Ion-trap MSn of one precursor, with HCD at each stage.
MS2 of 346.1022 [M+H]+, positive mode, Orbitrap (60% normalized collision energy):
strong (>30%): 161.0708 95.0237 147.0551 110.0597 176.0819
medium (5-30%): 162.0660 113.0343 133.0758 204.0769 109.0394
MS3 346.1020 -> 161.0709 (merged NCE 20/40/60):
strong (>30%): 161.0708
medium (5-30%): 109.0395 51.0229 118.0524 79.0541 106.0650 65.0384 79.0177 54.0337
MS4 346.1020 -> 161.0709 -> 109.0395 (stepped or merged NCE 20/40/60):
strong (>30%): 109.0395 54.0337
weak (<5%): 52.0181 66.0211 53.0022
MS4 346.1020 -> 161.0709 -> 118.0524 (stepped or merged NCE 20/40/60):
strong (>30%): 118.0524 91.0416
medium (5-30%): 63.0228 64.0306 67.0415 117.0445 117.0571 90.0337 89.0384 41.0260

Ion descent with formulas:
C17H17FN3O2S+ -(C8H8FNOS)-> C9H9N2O+ -(C4H4)-> C5H5N2O+
C17H17FN3O2S+ -(C8H8FNOS)-> C9H9N2O+ -(C2H3O)-> C7H6N2+
{"formula": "C17H16FN3O2S", "smiles": "Cn1nccc1-c1ccc(CNC(=O)CSc2ccc(F)cc2)o1"}
